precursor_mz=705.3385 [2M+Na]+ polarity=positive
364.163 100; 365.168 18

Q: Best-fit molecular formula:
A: C19H23N3O3
Q: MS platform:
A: Bruker timsTOF Pro 2
Q: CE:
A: 40 eV
Q: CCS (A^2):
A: 270.5
